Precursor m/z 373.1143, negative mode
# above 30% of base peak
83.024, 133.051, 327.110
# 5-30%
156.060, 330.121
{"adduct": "[M+HCOO]-", "candidate_formulas": "C10H25N4O2PS2 (+1.3 ppm), C13H22F2O5S (+1.5 ppm), C14H15F3N4O2 (+4.2 ppm), C16H21FO4S (+5.0 ppm), C13H25FO4S2 (-5.3 ppm); 58 CHNOPSFCl formulas within 10 ppm", "formula": "C14H15F3N4O2", "precursor_ion": "C15H16F3N4O4-", "smiles": "Cc1nc(CNC(=O)NC(Cc2ccccc2)C(F)(F)F)no1", "instrument": "Bruker timsTOF Pro 2", "collision_energy": "stepped 20/40/60 eV", "ccs": "179.1"}
